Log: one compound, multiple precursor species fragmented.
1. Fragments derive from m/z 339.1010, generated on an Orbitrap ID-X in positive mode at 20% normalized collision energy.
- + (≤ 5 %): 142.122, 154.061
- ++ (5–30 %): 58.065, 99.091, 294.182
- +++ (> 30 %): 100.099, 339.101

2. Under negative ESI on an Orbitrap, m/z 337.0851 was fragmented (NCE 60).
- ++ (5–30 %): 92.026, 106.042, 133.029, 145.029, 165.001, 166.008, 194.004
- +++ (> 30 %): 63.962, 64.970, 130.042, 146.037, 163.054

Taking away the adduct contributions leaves 338.0937 from 339.1010 as [M+H]+, 338.0924 from 337.0851 as [M-H]-.
{"formula": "C15H18N2O5S", "fragments": "from the [M+H]+ precursor, 100.099 C5H12N2+, 99.091 C5H11N2+, 58.065 C3H8N+", "smiles": "O=S(=O)(c1ccc2oc(C(=O)O)c(C)c2c1)N1CCN(C)CC1"}
